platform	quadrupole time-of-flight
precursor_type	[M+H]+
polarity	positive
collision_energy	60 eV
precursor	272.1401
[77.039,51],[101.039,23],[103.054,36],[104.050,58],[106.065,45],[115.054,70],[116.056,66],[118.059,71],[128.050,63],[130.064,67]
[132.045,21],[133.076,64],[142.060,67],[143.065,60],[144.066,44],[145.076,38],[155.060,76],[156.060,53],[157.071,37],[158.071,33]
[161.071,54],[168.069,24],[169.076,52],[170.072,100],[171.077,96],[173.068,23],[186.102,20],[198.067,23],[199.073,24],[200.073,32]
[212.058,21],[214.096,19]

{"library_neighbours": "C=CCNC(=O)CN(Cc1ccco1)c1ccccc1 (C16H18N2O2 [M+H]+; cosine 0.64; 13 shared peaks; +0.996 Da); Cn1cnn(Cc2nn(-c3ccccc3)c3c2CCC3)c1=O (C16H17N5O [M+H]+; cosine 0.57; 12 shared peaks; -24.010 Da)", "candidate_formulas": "C9H23Cl2N5 (-0.8 ppm), C15H17N3O2 (+2.8 ppm), C11H23ClFNO3 (-8.2 ppm); 18 CHNOPSFCl formulas within 10 ppm", "formula": "C15H17N3O2", "fragments": "170.072 C10H8N3+; 169.076 C11H9N2+; 155.060 C10H7N2+; 133.076 C8H9N2+; 77.039 C6H5+", "rdbe": "9", "groups": "benzene ring, pyrazole", "name": "4-(1,3-dioxaindan-5-yl)-5-cyclobutyl-2-methyl-2,3-dihydro-1H-pyrazol-3-imine", "smiles": "Cn1[nH]c(C2CCC2)c(-c2ccc3c(c2)OCO3)c1=N"}
